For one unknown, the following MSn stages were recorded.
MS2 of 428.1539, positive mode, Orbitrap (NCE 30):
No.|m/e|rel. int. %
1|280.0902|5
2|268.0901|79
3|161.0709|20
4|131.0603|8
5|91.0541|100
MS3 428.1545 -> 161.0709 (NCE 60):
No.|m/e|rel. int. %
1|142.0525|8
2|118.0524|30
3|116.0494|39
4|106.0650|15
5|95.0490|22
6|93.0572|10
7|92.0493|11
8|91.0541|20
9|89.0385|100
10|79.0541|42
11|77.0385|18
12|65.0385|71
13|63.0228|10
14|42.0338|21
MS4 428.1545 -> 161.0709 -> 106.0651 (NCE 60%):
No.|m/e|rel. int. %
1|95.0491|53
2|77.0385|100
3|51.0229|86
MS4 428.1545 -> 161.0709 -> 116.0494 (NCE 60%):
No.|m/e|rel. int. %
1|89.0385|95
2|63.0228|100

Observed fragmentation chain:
C24H22N5OS+ -(C15H13N3S)-> C9H9N2O+ -(C2HNO)-> C7H8N+
C24H22N5OS+ -(C15H13N3S)-> C9H9N2O+ -(CH3NO)-> C8H6N+
1. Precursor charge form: [M+H]+
2. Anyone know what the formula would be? C24H21N5OS
3. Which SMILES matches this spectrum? Cc1[nH]c(=O)c(C#N)c(C)c1CSc1nnc(-c2ccccc2)n1Cc1ccccc1
